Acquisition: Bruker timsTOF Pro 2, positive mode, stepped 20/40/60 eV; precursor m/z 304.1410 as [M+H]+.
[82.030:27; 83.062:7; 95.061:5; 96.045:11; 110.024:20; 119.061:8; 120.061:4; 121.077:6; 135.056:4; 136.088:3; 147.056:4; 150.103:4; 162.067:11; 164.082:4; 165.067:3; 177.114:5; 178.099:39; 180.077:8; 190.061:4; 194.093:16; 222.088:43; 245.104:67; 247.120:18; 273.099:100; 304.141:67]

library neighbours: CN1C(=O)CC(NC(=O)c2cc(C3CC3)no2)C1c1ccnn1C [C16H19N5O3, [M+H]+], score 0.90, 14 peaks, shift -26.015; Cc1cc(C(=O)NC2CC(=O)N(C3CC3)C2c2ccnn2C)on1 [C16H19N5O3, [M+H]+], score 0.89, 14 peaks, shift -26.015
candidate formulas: C14H17N5O3 (+1.9 ppm), C10H22FNO8 (+2.6 ppm), C11H24ClF2N3S (-3.4 ppm), C10H21F3N3O2P (+4.5 ppm), C12H14FN9 (-6.3 ppm); 29 CHNOPSFCl formulas within 10 ppm
formula: C14H17N5O3
fragments: 273.099 C13H13N4O3+, 245.104 C12H13N4O2+, 222.088 C10H12N3O3+, 178.099 C9H12N3O+, 82.030 C4H4NO+
smiles: Cc1cc(C(=O)NC2CC(=O)N(C)C2c2ccnn2C)on1
